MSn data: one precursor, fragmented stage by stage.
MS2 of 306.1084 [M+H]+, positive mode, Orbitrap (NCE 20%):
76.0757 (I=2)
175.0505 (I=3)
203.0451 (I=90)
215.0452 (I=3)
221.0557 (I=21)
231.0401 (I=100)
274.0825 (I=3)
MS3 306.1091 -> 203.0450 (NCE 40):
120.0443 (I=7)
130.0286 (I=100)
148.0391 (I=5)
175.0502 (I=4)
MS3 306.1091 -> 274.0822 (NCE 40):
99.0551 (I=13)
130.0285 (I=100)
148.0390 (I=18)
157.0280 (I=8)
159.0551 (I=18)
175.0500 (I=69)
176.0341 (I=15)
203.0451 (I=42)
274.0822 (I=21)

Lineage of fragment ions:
C14H16N3O5+ -(C4H9NO2)-> C10H7N2O3+
C14H16N3O5+ -(CH4O)-> C13H12N3O4+
Formula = C14H15N3O5
Smiles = COCCNC(=O)Cn1nc(C(=O)O)c2ccccc2c1=O
